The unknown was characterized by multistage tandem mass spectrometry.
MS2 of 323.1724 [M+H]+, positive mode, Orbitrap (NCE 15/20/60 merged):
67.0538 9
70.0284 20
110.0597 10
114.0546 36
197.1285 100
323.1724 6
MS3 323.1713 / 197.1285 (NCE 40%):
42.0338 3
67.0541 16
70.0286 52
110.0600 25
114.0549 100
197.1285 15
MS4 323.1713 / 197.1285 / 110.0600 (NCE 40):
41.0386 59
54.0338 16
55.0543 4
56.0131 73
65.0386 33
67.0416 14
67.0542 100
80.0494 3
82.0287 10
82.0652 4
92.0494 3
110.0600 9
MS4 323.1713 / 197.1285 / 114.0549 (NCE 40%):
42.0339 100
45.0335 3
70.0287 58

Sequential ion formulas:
C15H23N4O4+, minus C5H6N2O2 gives C10H17N2O2+, minus C4H9NO gives C6H8NO+
C15H23N4O4+, minus C5H6N2O2 gives C10H17N2O2+, minus C5H9N gives C5H8NO2+
- Chemical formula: C15H22N4O4
- Write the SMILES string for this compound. COc1cncc(OC2CCCN(C(=O)N3CCOCC3)C2)n1
